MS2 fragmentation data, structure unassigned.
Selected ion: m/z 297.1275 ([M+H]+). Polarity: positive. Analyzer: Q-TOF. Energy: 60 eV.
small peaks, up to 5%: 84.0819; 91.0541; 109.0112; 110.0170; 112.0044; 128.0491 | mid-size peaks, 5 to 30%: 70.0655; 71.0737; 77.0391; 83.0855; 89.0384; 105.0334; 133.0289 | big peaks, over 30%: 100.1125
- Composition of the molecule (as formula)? C14H20N2O3S
- Structure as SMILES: CCC(CC)(CN)NS(=O)(=O)c1cc2ccccc2o1
- Name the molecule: N-[3-(aminomethyl)pentan-3-yl]-1-benzofuran-2-sulfonamide
